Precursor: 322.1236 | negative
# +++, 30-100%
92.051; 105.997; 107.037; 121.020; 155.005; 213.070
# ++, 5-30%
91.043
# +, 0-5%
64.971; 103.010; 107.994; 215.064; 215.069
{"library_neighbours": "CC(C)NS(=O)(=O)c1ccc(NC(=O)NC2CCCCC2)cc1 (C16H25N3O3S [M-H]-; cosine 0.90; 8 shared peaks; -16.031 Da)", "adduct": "[M-H]-", "formula": "C15H21N3O3S", "fragments": "155.005 C6H5NO2S-; 121.020 C3H7NO2S-; 92.051 C6H6N-", "rdbe": "7", "smiles": "Cc1noc(C)c1CNc1ccc(S(=O)(=O)NC(C)C)cc1", "name": "4-{[(3,5-dimethyl-1,2-oxazol-4-yl)methyl]amino}-N-(propan-2-yl)benzene-1-sulfonamide", "instrument": "Bruker timsTOF Pro 2", "collision_energy": "40 eV", "ccs": "180.6"}
